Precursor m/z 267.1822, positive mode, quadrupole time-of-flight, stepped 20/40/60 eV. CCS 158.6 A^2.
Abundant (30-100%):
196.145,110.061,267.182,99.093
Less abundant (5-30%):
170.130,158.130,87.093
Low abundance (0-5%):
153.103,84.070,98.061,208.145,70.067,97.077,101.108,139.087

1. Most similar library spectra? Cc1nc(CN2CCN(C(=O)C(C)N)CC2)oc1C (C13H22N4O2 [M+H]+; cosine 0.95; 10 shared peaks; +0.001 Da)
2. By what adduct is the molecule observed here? [M+H]+
3. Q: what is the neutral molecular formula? C13H22N4O2
4. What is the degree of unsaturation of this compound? 5
5. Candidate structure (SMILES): CNCC(=O)N1CCN(Cc2nc(C)c(C)o2)CC1
